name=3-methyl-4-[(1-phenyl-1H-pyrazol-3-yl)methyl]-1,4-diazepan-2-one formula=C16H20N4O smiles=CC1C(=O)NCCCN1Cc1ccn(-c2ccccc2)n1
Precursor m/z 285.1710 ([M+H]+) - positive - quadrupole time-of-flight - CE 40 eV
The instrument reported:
strong (>30%): 157.0768 [C10H9N2+]
medium (5-30%): 130.0660 117.0582
weak (<5%): 116.0503
CCS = 170.3
